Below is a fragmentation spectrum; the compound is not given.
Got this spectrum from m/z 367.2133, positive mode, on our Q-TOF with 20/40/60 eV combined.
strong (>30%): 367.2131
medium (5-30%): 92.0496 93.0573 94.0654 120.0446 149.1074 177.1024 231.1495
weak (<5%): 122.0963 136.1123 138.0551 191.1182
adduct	[M+H]+
formula	C21H26N4O2
smiles	Cc1cc(C(=O)N2CC(C)(C)N(C(=O)c3ccnc(C)c3)CC2C)ccn1
